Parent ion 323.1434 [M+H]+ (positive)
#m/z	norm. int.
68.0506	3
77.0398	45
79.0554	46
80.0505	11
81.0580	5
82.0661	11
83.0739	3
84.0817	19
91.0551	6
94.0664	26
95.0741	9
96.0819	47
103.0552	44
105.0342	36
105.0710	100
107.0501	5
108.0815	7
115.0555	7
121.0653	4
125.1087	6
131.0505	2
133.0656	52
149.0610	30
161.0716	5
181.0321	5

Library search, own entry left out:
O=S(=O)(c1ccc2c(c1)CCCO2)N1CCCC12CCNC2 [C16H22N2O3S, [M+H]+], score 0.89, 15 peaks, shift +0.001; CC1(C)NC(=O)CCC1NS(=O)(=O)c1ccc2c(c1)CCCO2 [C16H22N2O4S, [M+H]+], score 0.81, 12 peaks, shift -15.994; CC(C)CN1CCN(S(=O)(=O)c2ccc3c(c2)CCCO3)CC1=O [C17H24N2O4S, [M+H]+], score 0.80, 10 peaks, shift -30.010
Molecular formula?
C16H22N2O3S
Assigned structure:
O=S(=O)(c1ccc2c(c1)CCCO2)N1CCCC2CNCC21
Instrument:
Bruker timsTOF Pro 2
Energy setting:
60 eV
Collision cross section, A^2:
177.1
